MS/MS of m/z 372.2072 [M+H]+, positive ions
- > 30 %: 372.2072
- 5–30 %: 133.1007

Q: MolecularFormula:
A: C24H25N3O
Q: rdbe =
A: 14
Q: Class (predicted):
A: Phenylbenzimidazoles
Q: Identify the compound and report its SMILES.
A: COc1ccc(-n2cnc3cc(NCc4ccc(C(C)C)cc4)ccc32)cc1
Q: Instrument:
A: Orbitrap ID-X
Q: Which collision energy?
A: 20% (normalized)
